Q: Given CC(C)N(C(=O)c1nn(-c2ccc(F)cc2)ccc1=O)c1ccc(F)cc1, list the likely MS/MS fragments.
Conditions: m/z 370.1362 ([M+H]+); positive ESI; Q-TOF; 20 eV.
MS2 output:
pk 370.1368 94
pk 328.0897 100
pk 310.0800 19
pk 217.0417 20
pk 189.0467 4
CCS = 177.3
